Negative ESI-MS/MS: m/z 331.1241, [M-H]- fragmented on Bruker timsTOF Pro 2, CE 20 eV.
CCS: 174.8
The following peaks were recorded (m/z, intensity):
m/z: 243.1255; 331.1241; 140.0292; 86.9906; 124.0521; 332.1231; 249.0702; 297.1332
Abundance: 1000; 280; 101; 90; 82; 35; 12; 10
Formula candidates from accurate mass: C16H20N4O2S (+2.0 ppm), C12H20N4O7 (-5.5 ppm), C13H26F2O3S2 (+6.7 ppm), C17H21N2O3P (+7.2 ppm), C10H25ClN4O4S (+8.6 ppm); 64 CHNOPSFCl formulas within 10 ppm
Neutral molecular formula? C16H20N4O2S
Ion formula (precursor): C16H19N4O2S-
Best-matching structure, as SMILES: N(Cc1ccc(OC)cc1)C(=O)C(C)Sc1nc(C)cc(N)n1
